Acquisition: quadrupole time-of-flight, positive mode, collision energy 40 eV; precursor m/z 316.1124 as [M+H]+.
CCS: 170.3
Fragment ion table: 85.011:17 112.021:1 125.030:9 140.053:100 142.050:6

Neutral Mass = 315.1041
Precursor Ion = C16H18N3O2S+
Fragments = 140.053 C7H10NS+, 125.030 C6H7NS+
Formula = C16H17N3O2S
Groups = amide; nitrile; benzene ring; thiazole
Smiles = CCc1nc(C(C)NC(=O)COc2ccccc2C#N)cs1
Name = 2-(2-cyanophenoxy)-N-[1-(2-ethyl-1,3-thiazol-4-yl)ethyl]acetamide
